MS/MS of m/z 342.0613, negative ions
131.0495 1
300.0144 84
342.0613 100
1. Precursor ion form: [M-H]-
2. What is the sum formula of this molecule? C17H18BrN3
3. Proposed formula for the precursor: C17H17BrN3-
4. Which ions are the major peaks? 300.0144 C14H11BrN3-
5. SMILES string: CC(C)n1c(NCc2ccc(Br)cc2)nc2ccccc21
6. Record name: N-[(4-BROMOPHENYL)METHYL]-1-(PROPAN-2-YL)-1H-1,3-BENZODIAZOL-2-AMINE
7. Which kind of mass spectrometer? Orbitrap ID-X
8. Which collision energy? NCE 20
